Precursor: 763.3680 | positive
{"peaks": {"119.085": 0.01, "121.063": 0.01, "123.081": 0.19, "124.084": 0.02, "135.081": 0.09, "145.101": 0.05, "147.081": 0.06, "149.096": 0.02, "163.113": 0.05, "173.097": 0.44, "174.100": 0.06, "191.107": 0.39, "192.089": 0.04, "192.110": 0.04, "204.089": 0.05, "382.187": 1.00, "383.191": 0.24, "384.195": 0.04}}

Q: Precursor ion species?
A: [2M+H]+
Q: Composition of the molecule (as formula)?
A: C20H23N5O3
Q: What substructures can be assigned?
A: amide, benzene ring, pyrimidine
Q: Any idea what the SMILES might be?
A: Cc1ccc(CNC(=O)c2nc3nc(C)cc(C)n3n2)c(OC2CCOC2)c1
Q: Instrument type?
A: Bruker timsTOF Pro 2
Q: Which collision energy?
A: stepped 20/40/60 eV
Q: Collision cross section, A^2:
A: 268.5
